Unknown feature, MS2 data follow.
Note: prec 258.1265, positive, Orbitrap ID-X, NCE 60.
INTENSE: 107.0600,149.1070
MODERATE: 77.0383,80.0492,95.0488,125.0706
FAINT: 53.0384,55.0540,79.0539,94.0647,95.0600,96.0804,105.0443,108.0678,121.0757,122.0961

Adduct [M+H]+ -> M = 258.1265 - 1.0073 = 257.1192 Da
With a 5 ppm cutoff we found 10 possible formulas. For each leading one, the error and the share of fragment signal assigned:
C11H19N3O2S -2.2 ppm, 100%
C9H13F2N7 -3.2 ppm, 87%
C13H20ClNO2 +3.8 ppm, 16%
C12H20NO3P +4.4 ppm, 16%
Highest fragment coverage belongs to C11H19N3O2S, which deviates by -2.2 ppm and has RDBE 4.
Interpretation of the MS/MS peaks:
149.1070 C9H13N2+, loss of C2H7NO2S
107.0600 C6H7N2+, loss of C5H13NO2S
95.0600 C5H7N2+, loss of C6H13NO2S
55.0540 C4H7+, loss of C7H13N3O2S
Observed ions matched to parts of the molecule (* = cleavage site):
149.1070 *C(C)c1cc2n(n1)CCCC2
55.0540 *CCCC*
Conclusion: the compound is CCS(=O)(=O)NC(C)c1cc2n(n1)CCCC2, formula C11H19N3O2S.
